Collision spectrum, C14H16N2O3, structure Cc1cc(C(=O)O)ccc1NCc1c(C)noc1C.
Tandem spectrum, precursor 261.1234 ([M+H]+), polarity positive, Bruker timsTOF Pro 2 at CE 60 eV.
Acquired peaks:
156.0796 38
150.0558 35
144.0781 45
142.0667 82
142.0613 36
134.0608 329
130.0638 27
117.0578 77
115.0545 64
107.0628 27
107.0494 74
106.0658 452
104.0508 37
93.0576 192
91.0546 87
91.0510 33
79.0544 538
77.0391 999
68.0500 79
